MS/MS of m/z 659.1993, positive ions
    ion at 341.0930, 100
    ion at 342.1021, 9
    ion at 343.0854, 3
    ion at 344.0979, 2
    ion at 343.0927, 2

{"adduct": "[2M+Na]+", "formula": "C16H18N2O3S", "fragments": "341.0930 C16H18N2NaO3S+", "instrument": "Bruker timsTOF Pro 2", "collision_energy": "stepped 20/40/60 eV", "ccs": "258.3"}
